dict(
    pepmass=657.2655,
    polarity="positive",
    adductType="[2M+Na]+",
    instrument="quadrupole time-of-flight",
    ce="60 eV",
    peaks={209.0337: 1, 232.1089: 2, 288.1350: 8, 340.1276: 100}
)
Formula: C16H19N3O4
Smiles: C1COCC(COC)N1C(=O)Cn1ncc2ccccc2c1=O
